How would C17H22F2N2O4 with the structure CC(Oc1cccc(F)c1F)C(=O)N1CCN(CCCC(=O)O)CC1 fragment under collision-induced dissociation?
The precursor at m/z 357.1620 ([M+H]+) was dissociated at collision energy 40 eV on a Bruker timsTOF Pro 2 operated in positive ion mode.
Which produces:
Peak m/z	157.047	116.071	98.060	129.079	112.076	87.044	109.045	113.084	129.051	173.129	170.105	84.081	99.092	199.144	127.036	155.119
Rel. Int.	100	97	66	36	30	25	24	17	14	14	12	11	11	11	11	10
annotation	C8H7F2O+	C5H10NO2+	C5H8NO+	C6H11NO2+	C6H10NO+	C4H7O2+	-	C6H11NO+	C7H7F2+	C8H17N2O2+	C8H14N2O2+	C5H10N+	C5H11N2+	C10H19N2O2+	C7H5F2+	C8H15N2O+
Ion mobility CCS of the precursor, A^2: 182.4
